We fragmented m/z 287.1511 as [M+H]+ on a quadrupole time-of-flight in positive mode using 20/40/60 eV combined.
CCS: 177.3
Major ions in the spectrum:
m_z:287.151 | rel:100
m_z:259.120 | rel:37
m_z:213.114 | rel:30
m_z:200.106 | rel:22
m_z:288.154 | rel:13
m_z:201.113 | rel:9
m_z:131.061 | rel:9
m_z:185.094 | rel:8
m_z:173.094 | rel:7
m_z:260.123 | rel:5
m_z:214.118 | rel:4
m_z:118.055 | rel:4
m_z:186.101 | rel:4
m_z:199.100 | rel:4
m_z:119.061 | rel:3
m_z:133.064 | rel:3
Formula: C15H18N4O2
Smiles: CCOC(=O)CNc1ccc(-c2nc(C3CC3)n[nH]2)cc1
